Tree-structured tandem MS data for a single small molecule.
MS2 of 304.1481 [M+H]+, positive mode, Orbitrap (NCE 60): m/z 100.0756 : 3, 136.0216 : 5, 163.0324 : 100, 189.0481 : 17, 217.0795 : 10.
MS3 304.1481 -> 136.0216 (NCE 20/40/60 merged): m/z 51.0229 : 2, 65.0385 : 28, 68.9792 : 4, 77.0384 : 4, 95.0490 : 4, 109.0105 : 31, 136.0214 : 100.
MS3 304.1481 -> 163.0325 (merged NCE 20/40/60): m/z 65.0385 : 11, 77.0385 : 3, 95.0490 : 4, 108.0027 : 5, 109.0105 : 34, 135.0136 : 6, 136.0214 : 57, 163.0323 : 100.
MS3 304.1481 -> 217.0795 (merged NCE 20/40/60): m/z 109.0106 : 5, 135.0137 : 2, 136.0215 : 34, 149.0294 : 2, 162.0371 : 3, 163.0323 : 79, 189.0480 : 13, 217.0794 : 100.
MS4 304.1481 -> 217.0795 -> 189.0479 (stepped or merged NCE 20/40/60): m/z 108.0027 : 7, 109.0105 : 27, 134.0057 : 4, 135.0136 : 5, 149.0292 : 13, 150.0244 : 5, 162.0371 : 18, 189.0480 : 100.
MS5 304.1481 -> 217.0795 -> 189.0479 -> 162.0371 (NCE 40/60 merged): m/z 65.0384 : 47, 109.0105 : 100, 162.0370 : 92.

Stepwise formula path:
C16H22N3OS+ -(C9H16N2O)-> C7H6NS+
C16H22N3OS+ -(C8H15NO)-> C8H7N2S+
C16H22N3OS+ -(C4H9NO)-> C12H13N2S+ -(C2H4)-> C10H9N2S+ -(CHN)-> C9H8NS+
formula	C16H21N3OS
smiles	OC1CCN(C2CCN(c3nc4ccccc4s3)CC2)C1
